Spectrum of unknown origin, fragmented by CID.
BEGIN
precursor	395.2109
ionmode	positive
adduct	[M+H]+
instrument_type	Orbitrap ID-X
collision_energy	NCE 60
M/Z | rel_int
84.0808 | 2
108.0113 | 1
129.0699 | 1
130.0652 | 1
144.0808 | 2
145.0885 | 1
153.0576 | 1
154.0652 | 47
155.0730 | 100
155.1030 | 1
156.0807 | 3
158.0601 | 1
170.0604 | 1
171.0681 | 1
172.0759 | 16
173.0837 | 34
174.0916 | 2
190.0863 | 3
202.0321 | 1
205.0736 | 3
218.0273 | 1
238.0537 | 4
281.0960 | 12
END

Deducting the [M+H]+ adduct from the precursor gives 395.2109 - 1.0073 = 394.2036 Da.
31 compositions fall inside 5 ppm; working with C19H30N4O3S (-0.6 ppm; RDBE 7).
Fragment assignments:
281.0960 C13H17N2O3S+, loss of C6H14N2
238.0537 C11H12NO3S+, loss of C8H19N3
173.0837 C11H11NO+, loss of C8H20N3O2S
172.0759 C11H10NO+, loss of C8H21N3O2S
156.0807 C11H10N+, loss of C8H21N3O3S
154.0652 C11H8N+, loss of C8H23N3O3S
Which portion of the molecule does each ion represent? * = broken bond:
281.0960 *C(=O)c1cc(S(=O)(=O)N(C)C)ccc1N1CCCC1
238.0537 *C(=O)c1cc(S(*)(=O)=O)ccc1N1CCCC1
173.0837 *C(=O)c1cc(*)ccc1N1CCCC1
172.0759 *C(=O)c1cc(*)ccc1N1CCCC1
Compound: C1CCCN1c1ccc(S(=O)(=O)N(C)C)cc1C(=O)N1CCCC(NC)C1; Formula: C19H30N4O3S
